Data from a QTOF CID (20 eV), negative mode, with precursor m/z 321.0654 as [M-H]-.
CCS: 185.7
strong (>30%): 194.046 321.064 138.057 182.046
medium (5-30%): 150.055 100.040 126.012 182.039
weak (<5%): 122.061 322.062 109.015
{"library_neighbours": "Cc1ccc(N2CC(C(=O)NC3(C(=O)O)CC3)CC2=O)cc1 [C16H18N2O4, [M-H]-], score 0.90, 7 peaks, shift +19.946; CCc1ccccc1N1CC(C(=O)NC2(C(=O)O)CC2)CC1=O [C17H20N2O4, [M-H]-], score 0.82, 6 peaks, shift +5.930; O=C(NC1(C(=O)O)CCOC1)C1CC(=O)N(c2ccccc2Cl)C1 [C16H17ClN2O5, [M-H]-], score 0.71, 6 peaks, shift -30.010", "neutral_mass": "322.0720", "candidate_formulas": "C15H15ClN2O4 (+2.0 ppm), C14H15N2O5P (+2.5 ppm), C11H13F3N4O2S (+4.8 ppm); 86 CHNOPSFCl formulas within 10 ppm", "formula": "C15H15ClN2O4", "precursor_ion": "C15H14ClN2O4-", "fragments": "194.046 C9H8NO4-, 182.046 C8H8NO4-, 182.039 C9H9ClNO-, 150.055 C8H8NO2-, 138.057 C7H8NO2-, 126.012 C6H5ClN-, 100.040 C4H6NO2-", "rdbe": "9", "smiles": "O=C(NC1(C(=O)O)CC1)C1CC(=O)N(c2ccc(Cl)cc2)C1"}
